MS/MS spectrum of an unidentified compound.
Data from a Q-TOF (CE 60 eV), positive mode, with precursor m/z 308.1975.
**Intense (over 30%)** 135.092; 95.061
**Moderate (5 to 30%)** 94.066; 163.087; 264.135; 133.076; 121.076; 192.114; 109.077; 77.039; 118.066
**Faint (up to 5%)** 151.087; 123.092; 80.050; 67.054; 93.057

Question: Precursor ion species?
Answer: [M+H]+
Question: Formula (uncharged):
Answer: C16H25N3O3
Question: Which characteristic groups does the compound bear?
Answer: carboxylic acid, amide, imidazole
Question: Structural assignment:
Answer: CCC(CC)(CNC(=O)C1CCc2cnc(C)n2C1)C(=O)O
